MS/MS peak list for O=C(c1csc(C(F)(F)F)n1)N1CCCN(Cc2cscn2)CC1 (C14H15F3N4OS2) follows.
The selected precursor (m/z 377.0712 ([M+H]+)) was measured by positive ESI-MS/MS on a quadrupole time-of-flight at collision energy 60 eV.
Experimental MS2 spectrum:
#1 (179.9733, 100)
#2 (98.0060, 71)
#3 (70.9951, 26)
#4 (249.0310, 8)
#5 (181.9696, 6)
#6 (178.9889, 5)
#7 (151.9785, 4)
#8 (208.9994, 4)
#9 (100.0019, 4)
#10 (98.0839, 3)
#11 (223.0152, 3)
#12 (158.9840, 2)
CCS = 173.2
